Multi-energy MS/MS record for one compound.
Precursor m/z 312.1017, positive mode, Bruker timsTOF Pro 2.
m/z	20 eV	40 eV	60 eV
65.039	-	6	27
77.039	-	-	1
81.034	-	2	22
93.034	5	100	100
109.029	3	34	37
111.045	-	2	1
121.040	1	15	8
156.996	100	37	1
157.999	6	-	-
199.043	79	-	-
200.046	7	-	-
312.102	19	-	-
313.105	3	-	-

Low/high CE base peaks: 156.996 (C6H5O3S+) / 93.034 (C6H5O+).
Q: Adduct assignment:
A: [M+H]+
Q: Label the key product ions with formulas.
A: 199.043 C9H11O3S+, 156.996 C6H5O3S+, 93.034 C6H5O+, 65.039 C5H5+
Q: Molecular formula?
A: C13H17N3O4S
Q: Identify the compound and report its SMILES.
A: CCc1nnc(NS(=O)(=O)c2ccc(OC(C)C)cc2)o1
